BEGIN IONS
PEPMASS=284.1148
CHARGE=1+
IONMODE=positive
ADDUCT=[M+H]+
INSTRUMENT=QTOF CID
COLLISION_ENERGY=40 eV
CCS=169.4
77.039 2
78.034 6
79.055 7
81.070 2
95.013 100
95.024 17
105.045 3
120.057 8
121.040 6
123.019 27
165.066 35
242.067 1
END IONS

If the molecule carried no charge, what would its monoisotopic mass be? 283.1069. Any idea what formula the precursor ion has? C14H14N5O2+. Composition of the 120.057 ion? C6H6N3+. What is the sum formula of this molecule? C14H13N5O2. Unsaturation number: 11. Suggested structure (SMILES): CCCn1nc(-c2nc(-c3ccccn3)no2)ccc1=O.
